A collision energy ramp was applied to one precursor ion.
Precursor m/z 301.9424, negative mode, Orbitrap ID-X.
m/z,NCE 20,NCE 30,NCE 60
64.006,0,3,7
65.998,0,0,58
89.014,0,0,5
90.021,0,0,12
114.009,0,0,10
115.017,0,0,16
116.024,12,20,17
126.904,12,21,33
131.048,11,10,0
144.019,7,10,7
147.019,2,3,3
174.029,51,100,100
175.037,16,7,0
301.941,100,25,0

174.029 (C8H4N3O2-) becomes the base peak at high energy, while 301.941 (C8H5IN3O2-) holds that role at low energy.
Anyone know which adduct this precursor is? [M-H]-. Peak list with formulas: 175.037 C8H5N3O2-, 174.029 C8H4N3O2-, 144.019 C7H2N3O-, 131.048 C7H5N3-, 126.904 I-, 116.024 C6H2N3-, 115.017 C6HN3-. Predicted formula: C8H6IN3O2. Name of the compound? METHYL 3-IODO-1H-PYRAZOLO[3,4-B]PYRIDINE-5-CARBOXYLATE. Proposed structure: n1cc(C(=O)OC)cc2c(I)[nH]nc12.
